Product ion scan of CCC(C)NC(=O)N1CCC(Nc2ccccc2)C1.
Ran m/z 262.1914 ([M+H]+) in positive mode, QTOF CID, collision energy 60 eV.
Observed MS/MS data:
#1 {130.0657, 447}
#2 {118.0655, 858}
#3 {117.0577, 408}
#4 {106.0654, 173}
#5 {93.0579, 283}
#6 {91.0546, 999}
#7 {77.0389, 400}
#8 {70.0661, 117}
CCS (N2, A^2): 164.3
